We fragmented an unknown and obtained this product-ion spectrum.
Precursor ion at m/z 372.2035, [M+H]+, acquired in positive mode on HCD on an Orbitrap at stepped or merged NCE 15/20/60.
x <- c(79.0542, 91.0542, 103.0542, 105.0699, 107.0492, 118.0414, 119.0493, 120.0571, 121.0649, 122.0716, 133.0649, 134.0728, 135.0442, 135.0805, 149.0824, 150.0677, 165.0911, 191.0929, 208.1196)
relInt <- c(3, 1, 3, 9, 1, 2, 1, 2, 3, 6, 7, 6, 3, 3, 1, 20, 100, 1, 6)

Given [M+H]+, one obtains M = 372.2035 - 1.0073 = 371.1962 Da.
Note: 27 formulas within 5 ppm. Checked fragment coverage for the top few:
C19H25N5O3 +1.3 ppm, 100%
C16H26FN5O4 -1.8 ppm, 100%
C19H33NO2S2 +2.6 ppm, 96%
C14H26ClN9O +3.6 ppm, 100%
C13H26N9O2P +4.1 ppm, 100%
Candidate C19H25N5O3 preferred (+1.3 ppm, RDBE 10); candidates such as C16H26FN5O4 achieve the same coverage only with more heteroatom kinds.
Interpretation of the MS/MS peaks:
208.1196 C9H14N5O+, loss of C10H12O2
165.0911 C10H13O2+, loss of C9H13N5O
150.0677 C9H10O2+, loss of C10H16N5O
135.0442 C8H7O2+, loss of C11H19N5O
134.0728 C9H10O+, loss of C10H16N5O2
133.0649 C9H9O+, loss of C10H17N5O2
122.0716 C6H8N3+, loss of C13H18N2O3
105.0699 C8H9+, loss of C11H17N5O3
79.0542 C6H7+, loss of C13H19N5O3
Explained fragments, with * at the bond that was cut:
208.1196 *NC(=O)N1CCN(c2ncccn2)CC1
165.0911 *C(C)c1ccc(OC)c(OC)c1
135.0442 *c1ccc(OC)c(OC)c1
Identified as COc1ccc(C(C)NC(=O)N2CCN(c3ncccn3)CC2)cc1OC (molecular formula C19H25N5O3).
